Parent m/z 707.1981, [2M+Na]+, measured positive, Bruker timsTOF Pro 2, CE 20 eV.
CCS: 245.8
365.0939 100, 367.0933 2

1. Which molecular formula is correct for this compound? C18H18N2O3S
2. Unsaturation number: 11
